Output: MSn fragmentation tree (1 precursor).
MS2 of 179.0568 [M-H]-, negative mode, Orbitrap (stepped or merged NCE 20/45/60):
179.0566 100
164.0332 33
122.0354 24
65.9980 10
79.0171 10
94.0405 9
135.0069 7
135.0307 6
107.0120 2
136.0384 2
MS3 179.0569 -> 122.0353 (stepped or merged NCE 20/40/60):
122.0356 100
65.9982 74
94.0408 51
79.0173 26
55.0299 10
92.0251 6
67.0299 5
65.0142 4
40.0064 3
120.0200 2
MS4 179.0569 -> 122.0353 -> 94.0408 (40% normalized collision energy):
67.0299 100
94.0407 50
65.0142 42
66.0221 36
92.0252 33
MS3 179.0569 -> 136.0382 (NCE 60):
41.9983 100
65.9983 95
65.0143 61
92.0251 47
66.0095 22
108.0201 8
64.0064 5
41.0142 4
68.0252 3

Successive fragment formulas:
C7H7N4O2- -(C2H3NO)-> C5H4N3O- -(CO)-> C4H4N3-
C7H7N4O2- -(C2H3O)-> C5H4N4O-
Formula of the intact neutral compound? C7H8N4O2
Biosynthetic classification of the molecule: Alkaloids > Pseudoalkaloids
Annotated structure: Cn1c(=O)c2[nH]cnc2n(C)c1=O
Name: theophylline
Taxa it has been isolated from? Paullinia cupana, Ilex paraguariensis, Theobroma cacao, Camellia sinensis and others
